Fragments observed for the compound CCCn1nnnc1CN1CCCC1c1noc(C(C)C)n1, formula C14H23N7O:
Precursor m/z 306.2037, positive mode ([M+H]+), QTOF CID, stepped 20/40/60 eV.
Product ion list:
70.065: 14
82.066: 4
97.077: 17
124.087: 5
194.130: 100
